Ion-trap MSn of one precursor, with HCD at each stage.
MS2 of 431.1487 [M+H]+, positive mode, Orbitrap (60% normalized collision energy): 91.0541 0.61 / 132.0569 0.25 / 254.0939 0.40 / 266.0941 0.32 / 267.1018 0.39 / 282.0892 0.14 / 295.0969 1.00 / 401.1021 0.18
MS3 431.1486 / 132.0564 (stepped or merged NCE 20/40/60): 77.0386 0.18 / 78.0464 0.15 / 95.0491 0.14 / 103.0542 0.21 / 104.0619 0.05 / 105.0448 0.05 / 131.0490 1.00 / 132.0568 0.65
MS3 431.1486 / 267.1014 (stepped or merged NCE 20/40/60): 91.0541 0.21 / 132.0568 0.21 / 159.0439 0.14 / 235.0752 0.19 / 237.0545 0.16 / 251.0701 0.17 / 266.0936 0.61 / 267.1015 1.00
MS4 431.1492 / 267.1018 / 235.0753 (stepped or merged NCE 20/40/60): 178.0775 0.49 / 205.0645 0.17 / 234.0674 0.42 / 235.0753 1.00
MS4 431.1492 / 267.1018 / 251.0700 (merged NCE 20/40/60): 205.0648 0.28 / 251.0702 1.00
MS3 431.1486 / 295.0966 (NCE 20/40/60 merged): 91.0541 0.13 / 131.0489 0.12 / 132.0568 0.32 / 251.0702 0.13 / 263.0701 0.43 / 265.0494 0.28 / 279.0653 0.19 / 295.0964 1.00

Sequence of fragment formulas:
C26H23O6+, minus C17H15O5 gives C9H8O+
C26H23O6+, minus C9H8O3 gives C17H15O3+, minus CH4O gives C16H11O2+
C26H23O6+, minus C9H8O3 gives C17H15O3+, minus CH4 gives C16H11O3+
C26H23O6+, minus C8H8O2 gives C18H15O4+
{"formula": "C26H22O6", "smiles": "COc1ccccc1-c1c(C)oc2cc(OCC(=O)OCc3ccccc3)ccc2c1=O"}
